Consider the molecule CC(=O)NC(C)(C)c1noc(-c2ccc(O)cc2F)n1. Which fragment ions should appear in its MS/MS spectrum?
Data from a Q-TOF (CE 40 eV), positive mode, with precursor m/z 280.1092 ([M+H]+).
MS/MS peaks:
83.0297 : 6 | 111.0250 : 5 | 139.0200 : 100 | 221.0711 : 3
CCS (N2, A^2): 160.2
